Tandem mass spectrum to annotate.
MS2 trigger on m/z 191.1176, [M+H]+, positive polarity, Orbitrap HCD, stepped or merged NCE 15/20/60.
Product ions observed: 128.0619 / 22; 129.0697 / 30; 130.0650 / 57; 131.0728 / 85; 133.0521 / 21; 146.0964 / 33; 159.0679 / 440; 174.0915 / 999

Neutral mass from [M+H]+: 191.1176 - 1.0073 = 190.1103 Da.
Restricting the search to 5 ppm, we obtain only C11H14N2O (deviation -1.5 ppm, RDBE 6).
Observed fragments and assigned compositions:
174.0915 C11H12NO+, loss of ammonia (H3N)
159.0679 C10H9NO+, loss of CH6N
146.0964 C10H12N+, loss of CH3NO
131.0728 C9H9N+, loss of C2H6NO
130.0650 C9H8N+, loss of C2H7NO; indolylmethyl (quinolinium)
Observed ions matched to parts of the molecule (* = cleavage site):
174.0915 *CCc1c(C)[nH]c2ccc(O)cc12
159.0679 *Cc1c(C)[nH]c2ccc(O)cc12
146.0964 *Cc1c(C)[nH]c2ccc(*)cc12
131.0728 *c1ccc2[nH]c(C)c(*)c2c1
Which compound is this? 2-Methyl-5-hydroxytryptamine, C11H14N2O, SMILES c1c(O)ccc2[nH]c(C)c(CCN)c12.
Class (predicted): Tryptamines and derivatives
